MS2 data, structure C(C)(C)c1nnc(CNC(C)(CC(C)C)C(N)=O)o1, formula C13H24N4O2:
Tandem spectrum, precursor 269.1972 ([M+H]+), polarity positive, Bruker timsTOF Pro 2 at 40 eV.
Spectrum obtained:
- dominant, > 30 %: 100.1123 112.1123 113.0714
- intermediate, 5–30 %: 101.0713 137.1079
- minor, ≤ 5 %: 86.0604 122.0843 128.1075
